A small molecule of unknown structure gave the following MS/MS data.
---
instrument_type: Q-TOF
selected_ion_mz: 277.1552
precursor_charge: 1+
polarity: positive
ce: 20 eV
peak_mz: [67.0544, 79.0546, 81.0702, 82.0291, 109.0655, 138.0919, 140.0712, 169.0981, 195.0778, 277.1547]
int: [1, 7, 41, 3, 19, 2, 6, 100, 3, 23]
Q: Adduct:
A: [M+H]+
Q: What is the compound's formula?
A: C15H20N2O3
Q: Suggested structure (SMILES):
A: COCc1cc(C2CN(C(=O)C3CC3C3CC3)C2)no1
